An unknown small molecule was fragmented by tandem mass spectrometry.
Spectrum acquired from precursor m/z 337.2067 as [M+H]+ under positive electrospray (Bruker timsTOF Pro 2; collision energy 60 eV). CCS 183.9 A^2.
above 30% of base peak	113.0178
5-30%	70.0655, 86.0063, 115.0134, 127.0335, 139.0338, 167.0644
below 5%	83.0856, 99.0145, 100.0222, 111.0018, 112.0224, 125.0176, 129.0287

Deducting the [M+H]+ adduct from the precursor gives 337.2067 - 1.0073 = 336.1994 Da.
24 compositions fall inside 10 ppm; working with C17H28N4OS (+3.1 ppm; RDBE 6).
The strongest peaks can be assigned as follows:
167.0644 C8H11N2S+, loss of C9H18N2O
139.0338 C6H7N2S+, loss of C11H22N2O
127.0335 C5H7N2S+, loss of C12H22N2O
113.0178 C4H5N2S+, loss of C13H24N2O
111.0018 C4H3N2S+, loss of C13H26N2O
86.0063 C3H4NS+, loss of C14H25N3O
70.0655 C4H8N+, loss of C13H21N3OS
Cleavage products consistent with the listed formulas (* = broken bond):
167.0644 *C1CCN(c2nccs2)CC1
86.0063 *c1nccs1
Record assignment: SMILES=C(=O)(CCNC1CCN(c2nccs2)CC1)NC1CCCCC1; formula=C17H28N4OS
